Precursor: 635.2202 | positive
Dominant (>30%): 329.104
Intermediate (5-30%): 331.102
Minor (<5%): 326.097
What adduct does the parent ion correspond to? [2M+Na]+. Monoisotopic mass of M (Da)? 306.1150. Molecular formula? C14H18N4O2S. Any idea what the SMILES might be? CC(=O)NC1(c2noc(-c3scnc3C)n2)CCCCC1. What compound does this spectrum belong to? N-{1-[5-(4-methyl-1,3-thiazol-5-yl)-1,2,4-oxadiazol-3-yl]cyclohexyl}acetamide. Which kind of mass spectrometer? Bruker timsTOF Pro 2. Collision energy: 20/40/60 eV combined. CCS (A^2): 245.6.
